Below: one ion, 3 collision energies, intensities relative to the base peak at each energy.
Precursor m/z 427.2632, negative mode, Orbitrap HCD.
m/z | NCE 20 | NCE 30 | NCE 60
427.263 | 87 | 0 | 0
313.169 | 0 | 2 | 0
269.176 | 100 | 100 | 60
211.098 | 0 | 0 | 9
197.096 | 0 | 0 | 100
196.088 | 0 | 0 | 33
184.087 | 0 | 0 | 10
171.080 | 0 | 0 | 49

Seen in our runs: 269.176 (C16H21N4-) tops the low-energy scan, 197.096 (C12H11N3-) tops the high-energy scan.
1. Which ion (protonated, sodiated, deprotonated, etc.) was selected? [M-H]-
2. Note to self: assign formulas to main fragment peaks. 269.176 C16H21N4-; 197.096 C12H11N3-; 196.088 C12H10N3-; 171.080 C10H9N3-
3. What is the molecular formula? C23H36N6S
4. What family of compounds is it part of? Piperazines
5. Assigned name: D-I03
6. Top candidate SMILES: CCN(CC)CCNC(=S)Nc1ccc2nc(N3CCN(CC)CC3)cc(C)c2c1
